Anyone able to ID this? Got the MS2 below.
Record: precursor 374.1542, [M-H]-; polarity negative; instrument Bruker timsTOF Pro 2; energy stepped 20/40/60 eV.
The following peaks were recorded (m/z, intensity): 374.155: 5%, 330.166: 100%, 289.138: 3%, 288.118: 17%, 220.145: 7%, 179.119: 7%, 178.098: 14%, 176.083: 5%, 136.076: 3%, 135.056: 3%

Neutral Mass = 375.1617
Fragments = 330.166 C18H24N3OS-, 288.118 C15H18N3OS-, 220.145 C12H18N3O-, 179.119 C10H15N2O-, 178.098 C9H12N3O-
Formula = C19H25N3O3S
Smiles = Cc1sc(C(=O)O)cc1CN1CC2CCCC2(c2nc(C(C)C)no2)C1
